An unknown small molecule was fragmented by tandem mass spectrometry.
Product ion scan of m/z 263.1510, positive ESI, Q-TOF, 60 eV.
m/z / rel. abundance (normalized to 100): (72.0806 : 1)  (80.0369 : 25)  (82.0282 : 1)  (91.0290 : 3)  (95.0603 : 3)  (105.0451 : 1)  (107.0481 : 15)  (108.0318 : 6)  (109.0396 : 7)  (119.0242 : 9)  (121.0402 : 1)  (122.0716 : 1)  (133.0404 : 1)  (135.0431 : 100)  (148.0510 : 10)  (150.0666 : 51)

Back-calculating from [M+H]+, 263.1510 - 1.0073 yields a neutral mass of 262.1437 Da.
Considering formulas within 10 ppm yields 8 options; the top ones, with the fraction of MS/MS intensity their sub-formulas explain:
C13H18N4O2 +2.9 ppm, 100%
C11H23N2O3P -3.5 ppm, 39%
C12H23ClN2O2 -4.1 ppm, 27%
C8H19ClN8 +6.1 ppm, 91%
C13H18N4O2 (+2.9 ppm, RDBE 7) gives the best fit to the product ions.
Breaking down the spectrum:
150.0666 C7H8N3O+, loss of C6H11NO
148.0510 C7H6N3O+, loss of C6H13NO
119.0242 C6H3N2O+, loss of C7H16N2O
91.0290 C5H3N2+, loss of C8H16N2O2
80.0369 C4H4N2+, loss of C9H15N2O2
Formula C13H18N4O2 - structure CC(=O)N(C)c1ccc(NC(=O)N2CCCC2)cn1.
